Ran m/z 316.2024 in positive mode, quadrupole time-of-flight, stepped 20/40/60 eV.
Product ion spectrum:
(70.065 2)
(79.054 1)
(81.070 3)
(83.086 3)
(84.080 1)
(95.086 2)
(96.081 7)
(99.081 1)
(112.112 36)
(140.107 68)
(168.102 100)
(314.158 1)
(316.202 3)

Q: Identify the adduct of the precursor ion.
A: [M+H]+
Q: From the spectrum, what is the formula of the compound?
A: C18H25N3O2
Q: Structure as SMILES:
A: O=C1CCCCCCN1CC(=O)N(Cc1cccnc1)C1CC1
